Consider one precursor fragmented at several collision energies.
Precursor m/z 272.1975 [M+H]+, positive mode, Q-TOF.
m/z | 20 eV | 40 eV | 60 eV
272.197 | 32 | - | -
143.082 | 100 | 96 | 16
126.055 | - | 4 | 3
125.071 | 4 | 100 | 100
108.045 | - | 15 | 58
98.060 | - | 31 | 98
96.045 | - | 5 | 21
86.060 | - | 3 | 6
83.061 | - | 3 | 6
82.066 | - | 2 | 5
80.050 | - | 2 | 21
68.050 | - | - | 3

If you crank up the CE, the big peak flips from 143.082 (C6H11N2O2+) to 125.071 (C6H9N2O+).
1. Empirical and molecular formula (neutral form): C13H25N3O3
2. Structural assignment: CC(C)N(C(=O)CN1CCC(O)(C(N)=O)C1)C(C)C
